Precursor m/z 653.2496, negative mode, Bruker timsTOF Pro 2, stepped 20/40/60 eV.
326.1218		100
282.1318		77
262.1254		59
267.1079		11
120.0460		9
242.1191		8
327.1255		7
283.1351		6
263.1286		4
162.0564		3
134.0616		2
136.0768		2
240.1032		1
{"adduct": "[2M-H]-", "neutral_mass": "327.1282", "formula": "C16H19F2NO4", "fragments": "262.1254 C15H17FNO2-, 242.1191 C15H16NO2-, 120.0460 C7H6NO-", "groups": "carboxylic acid; amide; methoxy; benzene ring", "name": "2-[(4,4-difluorocyclohexyl)formamido]-2-(4-methoxyphenyl)acetic acid", "smiles": "COc1ccc(C(NC(=O)C2CCC(F)(F)CC2)C(=O)O)cc1"}
